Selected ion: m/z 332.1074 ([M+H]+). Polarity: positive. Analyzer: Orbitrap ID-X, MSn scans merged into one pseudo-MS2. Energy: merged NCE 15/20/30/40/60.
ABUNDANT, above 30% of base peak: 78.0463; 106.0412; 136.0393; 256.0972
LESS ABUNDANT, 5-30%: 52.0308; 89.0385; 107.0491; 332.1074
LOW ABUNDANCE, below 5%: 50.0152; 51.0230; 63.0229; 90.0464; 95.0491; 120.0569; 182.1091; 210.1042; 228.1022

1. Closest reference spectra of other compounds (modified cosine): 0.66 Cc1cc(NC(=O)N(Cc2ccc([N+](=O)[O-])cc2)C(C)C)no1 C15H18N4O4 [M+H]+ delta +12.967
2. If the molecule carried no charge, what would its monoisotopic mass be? 331.0991
3. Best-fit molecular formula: C16H17N3O3S
4. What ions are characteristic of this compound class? 107.0491 = hydroxybenzyl
5. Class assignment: Benzenoids > Benzene and substituted derivatives > Nitrobenzenes
6. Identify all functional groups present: nitro; thioether; benzene ring
7. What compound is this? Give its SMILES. C(Cc1ccc(OCc2ccc([N+](=O)[O-])cc2)cc1)SC(=N)N
